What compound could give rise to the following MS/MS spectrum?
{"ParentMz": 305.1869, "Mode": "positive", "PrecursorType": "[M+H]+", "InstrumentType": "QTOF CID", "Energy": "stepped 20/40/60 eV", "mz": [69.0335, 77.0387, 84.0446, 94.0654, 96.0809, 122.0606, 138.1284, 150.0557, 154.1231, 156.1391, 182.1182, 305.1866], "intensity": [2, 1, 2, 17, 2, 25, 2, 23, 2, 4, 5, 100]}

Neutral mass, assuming [M+H]+: 305.1869 - 1.0073 = 304.1796 Da.
Formula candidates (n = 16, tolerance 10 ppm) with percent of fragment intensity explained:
C10H24N8OS +0.8 ppm, 100%
C17H24N2O3 +3.1 ppm, 100%
C11H25N6O2P +6.5 ppm, 73%
C10H21FN8O2 +8.1 ppm, 73%
Tie-break: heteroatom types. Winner C17H24N2O3 (+3.1 ppm, RDBE 7); runner-up C10H24N8OS needs more element kinds.
MS2 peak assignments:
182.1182 C10H16NO2+, loss of C7H9NO
156.1391 C9H18NO+, loss of C8H7NO2
150.0557 C8H8NO2+, loss of C9H17NO
122.0606 C7H8NO+, loss of C10H17NO2
94.0654 C6H8N+, loss of C11H17NO3
What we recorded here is 8-(2-cyclopropyl-4-methyl-1,3-oxazole-5-carbonyl)-1-oxa-8-azaspiro[5.5]undecane, with formula C17H24N2O3 and SMILES Cc1nc(C2CC2)oc1C(=O)N1CCCC2(CCCCO2)C1.
